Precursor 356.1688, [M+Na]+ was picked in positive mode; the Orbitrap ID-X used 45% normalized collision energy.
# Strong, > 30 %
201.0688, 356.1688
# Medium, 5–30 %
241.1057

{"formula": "C16H23N5O3", "precursor_ion": "C16H23N5NaO3+", "groups": "amide, methoxy, pyrazole, pyrimidine", "smiles": "CCc1cc(=O)n(CC(=O)NCCOC)c(-n2nc(C)cc2C)n1", "name": "2-(2-(3,5-dimethyl-1H-pyrazol-1-yl)-4-ethyl-6-oxopyrimidin-1(6H)-yl)-N-(2-methoxyethyl)acetamide"}
